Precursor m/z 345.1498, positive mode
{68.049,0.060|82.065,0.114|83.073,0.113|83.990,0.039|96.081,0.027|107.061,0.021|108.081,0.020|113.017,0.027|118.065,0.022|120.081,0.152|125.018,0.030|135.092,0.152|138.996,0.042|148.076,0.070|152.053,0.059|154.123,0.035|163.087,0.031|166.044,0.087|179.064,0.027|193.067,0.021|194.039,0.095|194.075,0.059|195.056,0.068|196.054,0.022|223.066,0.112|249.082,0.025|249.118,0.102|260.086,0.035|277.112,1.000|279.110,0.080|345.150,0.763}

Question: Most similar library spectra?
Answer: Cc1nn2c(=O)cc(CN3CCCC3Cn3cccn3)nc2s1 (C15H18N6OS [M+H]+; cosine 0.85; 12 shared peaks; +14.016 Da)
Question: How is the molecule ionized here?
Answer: [M+H]+
Question: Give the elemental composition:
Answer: C16H20N6OS
Question: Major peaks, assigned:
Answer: 277.112 C13H17N4OS+; 135.092 C8H11N2+; 120.081 C8H10N+
Question: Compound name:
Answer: 2-ethyl-7-({2-[(1H-pyrazol-1-yl)methyl]pyrrolidin-1-yl}methyl)-5H-[1,3,4]thiadiazolo[3,2-a]pyrimidin-5-one
Question: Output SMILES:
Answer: CCc1nn2c(=O)cc(CN3CCCC3Cn3cccn3)nc2s1
Question: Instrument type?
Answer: Bruker timsTOF Pro 2
Question: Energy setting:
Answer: 20/40/60 eV combined
Question: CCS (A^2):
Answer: 182.0
